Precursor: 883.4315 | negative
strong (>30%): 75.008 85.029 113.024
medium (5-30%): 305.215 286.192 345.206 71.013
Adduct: [M+HCOO]-
Formula: C43H66O16
Class: Lipids and lipid-like molecules > Prenol lipids > Terpene glycosides
Smiles: COC(=O)C1(C)CCC2(C(=O)OC3OC(CO)C(O)C(O)C3O)CCC3(C)C(=CCC4C5(C)CCC(OC6OC(C(=O)O)C(O)C(O)C6O)C(C)(C)C5CCC43C)C2C1
Reported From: Talinum fruticosum, Chenopodium quinoa
Instrument: Orbitrap ID-X
Collision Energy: merged NCE 15/20/60
